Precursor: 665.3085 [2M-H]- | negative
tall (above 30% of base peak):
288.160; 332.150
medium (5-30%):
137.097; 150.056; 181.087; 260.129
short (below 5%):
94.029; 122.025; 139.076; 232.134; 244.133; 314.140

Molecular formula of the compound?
C18H23NO5
Label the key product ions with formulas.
332.150 C18H22NO5-, 288.160 C17H22NO3-, 137.097 C9H13O-
Candidate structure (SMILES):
C1CCCC(CC(=O)O)(CC(=O)Nc2cccc3c2OCCO3)C1
Which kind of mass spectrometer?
Bruker timsTOF Pro 2
Which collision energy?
60 eV
Collision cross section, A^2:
250.5
